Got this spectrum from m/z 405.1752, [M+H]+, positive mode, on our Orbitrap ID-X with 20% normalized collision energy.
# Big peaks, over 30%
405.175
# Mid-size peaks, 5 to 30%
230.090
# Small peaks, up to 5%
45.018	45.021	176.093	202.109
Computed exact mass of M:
404.1685
What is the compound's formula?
C18H19F3N8
For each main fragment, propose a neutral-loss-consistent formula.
230.090 C10H11F3N3+, 176.093 C8H10N5+
Give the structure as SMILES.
Cn1cnc2c(N3CCN(c4cc(C(F)(F)F)nc(C5CC5)n4)CC3)ncnc21
